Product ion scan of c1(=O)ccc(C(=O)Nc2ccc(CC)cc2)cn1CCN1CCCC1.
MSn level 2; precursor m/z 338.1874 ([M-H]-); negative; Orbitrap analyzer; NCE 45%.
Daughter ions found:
strong (>30%): 338.188 [C20H24N3O2-] 241.098 [C14H13N2O2-] 120.046 [C7H6NO-] 94.030 [C5H4NO-]
medium (5-30%): 191.119 [C11H15N2O-] 138.056 [C7H8NO2-] 92.051 [C6H6N-] 41.998 [CNO-]
